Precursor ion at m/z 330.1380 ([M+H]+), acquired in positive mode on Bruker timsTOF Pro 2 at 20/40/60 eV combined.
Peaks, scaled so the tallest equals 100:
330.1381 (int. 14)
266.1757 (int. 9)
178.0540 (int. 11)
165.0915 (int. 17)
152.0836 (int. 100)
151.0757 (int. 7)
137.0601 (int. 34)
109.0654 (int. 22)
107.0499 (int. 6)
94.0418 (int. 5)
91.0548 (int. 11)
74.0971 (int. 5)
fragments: 178.0540 C6H12NO3S+, 152.0836 C9H12O2+, 137.0601 C8H9O2+, 109.0654 C7H9O+, 91.0548 C7H7+
formula: C15H23NO5S
smiles: CCN(CC)C(=O)CS(=O)(=O)c1cc(OC)c(OC)cc1C
name: 2-(4,5-dimethoxy-2-methylbenzenesulfonyl)-N,N-diethylacetamide
